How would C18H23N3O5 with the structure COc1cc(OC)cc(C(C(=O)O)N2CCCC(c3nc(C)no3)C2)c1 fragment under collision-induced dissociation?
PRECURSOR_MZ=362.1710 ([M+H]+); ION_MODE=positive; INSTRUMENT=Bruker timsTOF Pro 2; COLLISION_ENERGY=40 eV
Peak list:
77.0392 5
84.0808 5
107.0494 4
108.0576 4
124.0523 19
135.0448 5
137.0598 5
139.0760 100
139.0877 14
151.0761 49
163.0397 44
167.0707 23
168.1140 31
195.0660 90
205.0979 4
316.1666 13
Collision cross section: 192.3
